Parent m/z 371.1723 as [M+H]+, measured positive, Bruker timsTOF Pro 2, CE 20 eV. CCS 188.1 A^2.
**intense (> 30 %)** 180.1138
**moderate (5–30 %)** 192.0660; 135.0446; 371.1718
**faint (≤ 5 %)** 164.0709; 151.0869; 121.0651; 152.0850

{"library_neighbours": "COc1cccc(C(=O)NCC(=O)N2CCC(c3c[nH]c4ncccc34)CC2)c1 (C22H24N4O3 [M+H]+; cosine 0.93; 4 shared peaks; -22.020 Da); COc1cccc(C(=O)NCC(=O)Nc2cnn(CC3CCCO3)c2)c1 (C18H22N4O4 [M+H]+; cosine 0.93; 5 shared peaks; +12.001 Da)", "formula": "C19H22N4O4", "fragments": "192.0660 C10H10NO3+; 180.1138 C9H14N3O+; 164.0709 C9H10NO2+; 151.0869 C8H11N2O+; 135.0446 C8H7O2+", "diagnostic_ions": "135.0446 = methylenedioxybenzyl or methoxybenzoyl", "name": "N-(2-{4-ethoxy-5H,6H,7H,8H-pyrido[4,3-d]pyrimidin-6-yl}-2-oxoethyl)-3-methoxybenzamide", "smiles": "CCOc1ncnc2c1CN(C(=O)CNC(=O)c1cccc(OC)c1)CC2"}
